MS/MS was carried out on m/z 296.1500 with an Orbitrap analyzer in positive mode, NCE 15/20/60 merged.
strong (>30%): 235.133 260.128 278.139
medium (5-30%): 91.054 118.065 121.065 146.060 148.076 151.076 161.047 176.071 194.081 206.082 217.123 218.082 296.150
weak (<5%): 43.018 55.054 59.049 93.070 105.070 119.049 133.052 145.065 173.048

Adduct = [M+H]+
Formula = C15H21NO5
Smiles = C1NC(=O)c2cc(OCC(O)C(C)(C)O)c(C)c(OC)c21
Name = Arcopiniol C
